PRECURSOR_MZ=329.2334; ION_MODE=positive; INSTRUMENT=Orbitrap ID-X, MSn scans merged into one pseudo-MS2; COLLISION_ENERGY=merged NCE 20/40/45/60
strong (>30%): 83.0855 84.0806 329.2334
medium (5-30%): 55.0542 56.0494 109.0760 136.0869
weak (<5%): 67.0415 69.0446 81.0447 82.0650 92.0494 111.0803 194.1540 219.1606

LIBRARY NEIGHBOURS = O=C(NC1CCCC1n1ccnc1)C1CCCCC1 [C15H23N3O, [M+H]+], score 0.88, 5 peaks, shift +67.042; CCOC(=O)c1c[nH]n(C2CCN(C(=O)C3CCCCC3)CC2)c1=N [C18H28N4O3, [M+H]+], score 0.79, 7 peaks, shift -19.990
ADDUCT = [M+H]+
CANDIDATE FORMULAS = C19H28N4O (-0.6 ppm), C11H30ClFN8 (-1.4 ppm), C16H29FN4O2 (-4.1 ppm); 8 CHNOPSFCl formulas within 5 ppm
FORMULA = C19H28N4O
DIAGNOSTIC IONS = 84.0806 = tetrahydropyridinium (piperidine type)
SMILES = O=C(C1CCCCC1)N1CCC(N(c2ccncn2)C2CC2)CC1
